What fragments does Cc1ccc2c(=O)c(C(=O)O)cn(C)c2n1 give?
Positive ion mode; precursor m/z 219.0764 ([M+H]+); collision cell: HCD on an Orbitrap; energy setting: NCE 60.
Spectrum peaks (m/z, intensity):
**dominant, above 30% of base peak** 104.049 118.065 145.076 173.071
**intermediate, 5-30%** 53.038 91.054 95.049 116.049 117.057 130.053 144.068 157.076 219.077
**minor, below 5%** 77.038 96.044 110.060 128.050 129.045 201.066
